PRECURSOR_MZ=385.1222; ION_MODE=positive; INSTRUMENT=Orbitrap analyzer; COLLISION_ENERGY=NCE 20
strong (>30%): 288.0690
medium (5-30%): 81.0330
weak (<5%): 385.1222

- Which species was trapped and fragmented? [M+H]+
- Determine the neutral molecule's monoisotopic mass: 384.1144
- Suggest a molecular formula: C20H20N2O4S
- Inferred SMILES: Cc1ccc(S(=O)(=O)N(C)c2ccc(C(=O)NCc3ccco3)cc2)cc1
